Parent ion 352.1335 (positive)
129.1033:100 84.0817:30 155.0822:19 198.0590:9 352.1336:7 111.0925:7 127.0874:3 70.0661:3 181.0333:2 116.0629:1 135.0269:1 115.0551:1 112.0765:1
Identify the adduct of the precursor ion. [M+H]+. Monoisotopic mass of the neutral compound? 351.1253. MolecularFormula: C16H21N3O4S. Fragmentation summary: 155.0822 C7H11N2O2+, 129.1033 C6H13N2O+, 84.0817 C5H10N+. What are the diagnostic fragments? 84.0817 = tetrahydropyridinium (piperidine type). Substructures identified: lactam, sulfone, urea, benzene ring. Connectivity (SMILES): CN1CCCC(NC(=O)NCC2CS(=O)(=O)c3ccccc32)C1=O. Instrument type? Bruker timsTOF Pro 2. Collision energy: stepped 20/40/60 eV. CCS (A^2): 176.3.
